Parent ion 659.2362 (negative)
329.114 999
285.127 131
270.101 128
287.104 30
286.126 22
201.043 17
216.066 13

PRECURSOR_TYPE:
[2M-H]-
If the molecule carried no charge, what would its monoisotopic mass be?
330.1216
Deduce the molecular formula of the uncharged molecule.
C17H18N2O5
PRECURSOR_FORMULA:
C34H35N4O10-
Assign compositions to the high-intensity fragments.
329.114 C17H17N2O5-
SMILES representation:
COc1ccc(-c2nc(C(=O)N3CCCC3C(=O)O)c(C)o2)cc1
Instrument:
Bruker timsTOF Pro 2
Energy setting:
40 eV
Collision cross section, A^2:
237.2
